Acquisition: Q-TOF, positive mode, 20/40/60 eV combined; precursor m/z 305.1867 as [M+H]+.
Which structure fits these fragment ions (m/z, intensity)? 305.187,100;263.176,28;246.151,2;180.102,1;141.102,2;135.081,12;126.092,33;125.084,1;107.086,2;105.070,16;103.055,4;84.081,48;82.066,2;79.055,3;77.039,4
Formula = C17H24N2O3
Smiles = C(Oc1cc(C)ccc1C)C(=O)NC1CCN(C(C)=O)CC1
